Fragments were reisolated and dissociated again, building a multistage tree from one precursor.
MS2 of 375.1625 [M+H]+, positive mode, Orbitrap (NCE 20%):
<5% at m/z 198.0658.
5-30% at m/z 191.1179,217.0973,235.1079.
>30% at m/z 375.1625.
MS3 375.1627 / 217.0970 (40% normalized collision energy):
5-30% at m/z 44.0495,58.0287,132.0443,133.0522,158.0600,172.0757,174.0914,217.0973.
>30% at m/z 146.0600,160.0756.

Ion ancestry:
C19H21F2N4O2+, minus C7H8F2N2 gives C12H13N2O2+
1. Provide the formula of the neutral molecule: C19H20F2N4O2
2. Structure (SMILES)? CC(NC(=O)N1CC2CC(C1)c1cccc(=O)n1C2)c1c(F)cncc1F
